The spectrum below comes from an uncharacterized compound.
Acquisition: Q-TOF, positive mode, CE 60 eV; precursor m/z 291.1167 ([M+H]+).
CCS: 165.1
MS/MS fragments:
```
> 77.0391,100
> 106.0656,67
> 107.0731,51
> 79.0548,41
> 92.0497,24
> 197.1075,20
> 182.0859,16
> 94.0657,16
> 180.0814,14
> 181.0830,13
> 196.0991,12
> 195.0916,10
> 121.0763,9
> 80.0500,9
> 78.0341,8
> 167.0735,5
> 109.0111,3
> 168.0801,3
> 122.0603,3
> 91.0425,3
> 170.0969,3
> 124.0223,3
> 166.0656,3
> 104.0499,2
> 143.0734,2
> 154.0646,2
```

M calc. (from [M+H]+): 291.1167 - 1.0073 = 290.1094 Da
Accurate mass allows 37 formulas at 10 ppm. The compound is C15H18N2O2S (+1.8 ppm, 8 rings plus double bonds).
Product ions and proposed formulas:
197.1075 C13H13N2+, loss of C2H6O2S
107.0731 C7H9N+, loss of C8H10NO2S
106.0656 C7H8N+, loss of C8H11NO2S
94.0657 C6H8N+, loss of C9H11NO2S
92.0497 C6H6N+, loss of C9H13NO2S
79.0548 C6H7+, loss of C9H12N2O2S
77.0391 C6H5+, loss of C9H14N2O2S; phenyl
Structural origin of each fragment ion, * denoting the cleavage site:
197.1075 *c1ccccc1NCc1cncc(C)c1
107.0731 *Cc1cncc(C)c1
106.0656 *Cc1cncc(C)c1
94.0657 *c1cncc(C)c1
Hence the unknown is CCS(=O)(=O)c1ccccc1NCc1cncc(C)c1, corresponding to C15H18N2O2S.
